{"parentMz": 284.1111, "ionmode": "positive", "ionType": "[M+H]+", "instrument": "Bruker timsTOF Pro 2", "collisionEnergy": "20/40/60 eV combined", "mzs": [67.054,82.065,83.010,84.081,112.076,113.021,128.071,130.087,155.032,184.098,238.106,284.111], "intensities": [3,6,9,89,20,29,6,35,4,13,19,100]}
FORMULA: C11H16F3NO4
GROUPS: carboxylic acid, amide, pyrrolidine, trifluoromethyl
SMILES: C1CC(C)(C(=O)O)CN1C(=O)CCOCC(F)(F)F
